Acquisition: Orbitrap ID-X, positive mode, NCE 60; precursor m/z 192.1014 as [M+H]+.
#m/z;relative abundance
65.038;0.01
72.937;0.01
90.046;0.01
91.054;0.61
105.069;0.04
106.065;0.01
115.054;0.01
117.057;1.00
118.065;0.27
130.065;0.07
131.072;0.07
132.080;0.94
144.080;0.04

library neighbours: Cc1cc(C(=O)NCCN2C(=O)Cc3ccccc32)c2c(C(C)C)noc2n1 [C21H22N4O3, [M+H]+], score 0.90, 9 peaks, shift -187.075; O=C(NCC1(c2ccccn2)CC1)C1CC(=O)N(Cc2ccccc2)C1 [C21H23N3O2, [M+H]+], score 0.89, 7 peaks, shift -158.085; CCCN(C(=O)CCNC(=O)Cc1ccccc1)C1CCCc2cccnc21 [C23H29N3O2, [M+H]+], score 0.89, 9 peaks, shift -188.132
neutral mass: 191.0946
candidate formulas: C6H14ClN5 (+1.8 ppm), C11H13NO2 (-2.6 ppm)
formula: C11H13NO2
precursor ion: C11H14NO2+
fragments: 144.080 C10H10N+; 132.080 C9H10N+; 131.072 C9H9N+; 130.065 C9H8N+; 118.065 C8H8N+; 117.057 C8H7N+; 105.069 C8H9+; 91.054 C7H7+
diagnostic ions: 91.054 = benzyl/tropylium
smiles: CN1CC(CC(=O)O)c2ccccc21
